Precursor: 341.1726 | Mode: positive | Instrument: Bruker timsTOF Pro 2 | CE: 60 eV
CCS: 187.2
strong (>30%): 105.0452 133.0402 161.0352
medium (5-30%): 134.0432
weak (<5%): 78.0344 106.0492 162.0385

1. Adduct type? [M+H]+
2. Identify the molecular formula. C17H20N6O2
3. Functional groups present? amide, aniline nitrogen, benzene ring, imidazole, pyrimidine
4. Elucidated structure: N(C)(C)c1nccc(CNC(=O)c2ccc3[nH]c(OCC)nc3c2)n1
5. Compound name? N-{[2-(dimethylamino)pyrimidin-4-yl]methyl}-2-ethoxy-1H-1,3-benzodiazole-5-carboxamide
